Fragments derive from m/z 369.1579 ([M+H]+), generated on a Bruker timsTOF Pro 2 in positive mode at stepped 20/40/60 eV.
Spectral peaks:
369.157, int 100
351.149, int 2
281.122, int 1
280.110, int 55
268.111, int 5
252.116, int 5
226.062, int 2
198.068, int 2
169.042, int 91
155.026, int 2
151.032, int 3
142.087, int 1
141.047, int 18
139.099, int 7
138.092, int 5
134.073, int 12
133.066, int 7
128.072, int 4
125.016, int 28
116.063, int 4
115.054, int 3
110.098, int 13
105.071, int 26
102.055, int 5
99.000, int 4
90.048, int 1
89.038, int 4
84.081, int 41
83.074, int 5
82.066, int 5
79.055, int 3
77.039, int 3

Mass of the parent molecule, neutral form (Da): 368.1503
What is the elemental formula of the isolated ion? C18H26ClN2O4+
Assign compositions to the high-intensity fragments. 280.110 C15H19ClNO2+; 169.042 C9H10ClO+; 125.016 C7H6Cl+; 105.071 C8H9+; 84.081 C5H10N+
m/z 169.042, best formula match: C9H10ClO+
What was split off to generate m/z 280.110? C3H7NO2
Which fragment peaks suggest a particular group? 125.016 = chlorobenzyl; 84.081 = tetrahydropyridinium (piperidine type)
Identify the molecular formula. C18H25ClN2O4
Rings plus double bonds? 7
Groups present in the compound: carboxylic acid, amide, tertiary amine, benzene ring, piperidine, aryl chloride
Name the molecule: 2-({1-[2-(2-chloro-5-methylphenoxy)propanoyl]piperidin-4-yl}(methyl)amino)acetic acid
Output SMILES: Cc1ccc(Cl)c(OC(C)C(=O)N2CCC(N(C)CC(=O)O)CC2)c1
